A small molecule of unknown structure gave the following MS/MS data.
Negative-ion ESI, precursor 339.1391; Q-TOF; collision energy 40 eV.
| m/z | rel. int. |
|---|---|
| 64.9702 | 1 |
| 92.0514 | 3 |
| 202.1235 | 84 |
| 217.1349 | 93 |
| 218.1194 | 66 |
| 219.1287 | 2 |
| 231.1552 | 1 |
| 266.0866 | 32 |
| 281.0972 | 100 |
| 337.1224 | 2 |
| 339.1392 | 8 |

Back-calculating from [M-H]-, 339.1391 + 1.0073 yields a neutral mass of 340.1464 Da.
Formula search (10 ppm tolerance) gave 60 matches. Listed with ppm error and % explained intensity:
C9H24N8O2S2 0.0 ppm, 100%
C16H22ClFN4O -0.7 ppm, 100%
C16H24N2O4S +2.1 ppm, 100%
C11H25ClN6O2S +4.6 ppm, 100%
C16H24N2O4S or C9H24N8O2S2? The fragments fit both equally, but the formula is C16H24N2O4S (+2.1 ppm, RDBE 6).
Annotated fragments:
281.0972 C13H17N2O3S-, loss of C3H6O
266.0866 C13H16NO3S-, loss of C3H7NO
202.1235 C13H16NO-, loss of C3H7NO3S
The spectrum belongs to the C16H24N2O4S compound CC(O)CNS(=O)(=O)c1ccc(C(=O)N2CCCCCC2)cc1.
Exact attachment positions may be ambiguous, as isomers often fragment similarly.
